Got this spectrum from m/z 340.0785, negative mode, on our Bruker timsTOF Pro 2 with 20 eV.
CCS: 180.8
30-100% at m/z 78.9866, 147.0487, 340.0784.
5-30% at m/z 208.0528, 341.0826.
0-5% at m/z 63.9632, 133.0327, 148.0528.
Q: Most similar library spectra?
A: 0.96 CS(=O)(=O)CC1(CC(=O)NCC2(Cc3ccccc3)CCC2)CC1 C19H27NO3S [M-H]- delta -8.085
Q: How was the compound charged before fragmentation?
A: [M-H]-
Q: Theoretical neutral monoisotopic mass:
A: 341.0852
Q: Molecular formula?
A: C16H20ClNO3S
Q: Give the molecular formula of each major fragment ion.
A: 208.0528 C11H11ClNO-; 147.0487 C6H11O2S-; 133.0327 C5H9O2S-; 78.9866 CH3O2S-
Q: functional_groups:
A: amide; sulfone; benzene ring; aryl chloride
Q: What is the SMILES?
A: O=C(CS(=O)(=O)C1CCCC1)NC1CCc2cc(Cl)ccc21
Q: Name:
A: N-(5-chloro-2,3-dihydro-1H-inden-1-yl)-2-(cyclopentanesulfonyl)acetamide
